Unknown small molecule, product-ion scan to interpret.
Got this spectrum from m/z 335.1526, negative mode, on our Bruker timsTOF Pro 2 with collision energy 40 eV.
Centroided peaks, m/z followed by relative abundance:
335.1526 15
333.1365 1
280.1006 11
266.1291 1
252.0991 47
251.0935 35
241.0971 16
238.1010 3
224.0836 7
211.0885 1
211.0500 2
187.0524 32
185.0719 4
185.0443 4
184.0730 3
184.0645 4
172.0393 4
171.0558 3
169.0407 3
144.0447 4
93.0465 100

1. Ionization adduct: [M-H]-
2. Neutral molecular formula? C19H20N4O2
3. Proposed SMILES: c1c(N)ccnc1C(=O)Nc1ccc2c(c1)CCC(=O)N2CC1CC1
